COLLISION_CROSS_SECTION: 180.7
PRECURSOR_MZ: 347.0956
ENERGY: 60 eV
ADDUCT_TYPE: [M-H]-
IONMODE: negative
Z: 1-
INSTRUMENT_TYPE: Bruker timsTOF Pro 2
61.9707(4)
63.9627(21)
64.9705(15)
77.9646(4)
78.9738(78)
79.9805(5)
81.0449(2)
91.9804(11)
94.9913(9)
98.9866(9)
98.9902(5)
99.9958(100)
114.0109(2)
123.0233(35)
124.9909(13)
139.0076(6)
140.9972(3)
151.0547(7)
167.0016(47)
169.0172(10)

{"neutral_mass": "348.1023", "candidate_formulas": "C16H14F2N4O3 (-1.5 ppm), C13H21ClN4O3S (+1.7 ppm), C11H20F3N2O5P (-9.5 ppm); 104 CHNOPSFCl formulas within 10 ppm", "formula": "C13H21ClN4O3S", "precursor_ion": "C13H20ClN4O3S-", "fragments": "167.0016 C7H4ClN2O-, 124.9909 C5H2ClN2-, 123.0233 C2H7N2O2S-, 99.9958 C4H3ClN-, 91.9804 CH2NO2S-, 78.9738 HNO2S-, 64.9705 HO2S-, 63.9627 O2S-", "groups": "amide, sulfonamide, piperazine, aryl chloride", "name": "4-(4-chloro-1H-pyrrole-2-carbonyl)-N,N-diethylpiperazine-1-sulfonamide", "smiles": "CCN(CC)S(=O)(=O)N1CCN(C(=O)c2cc(Cl)c[nH]2)CC1"}
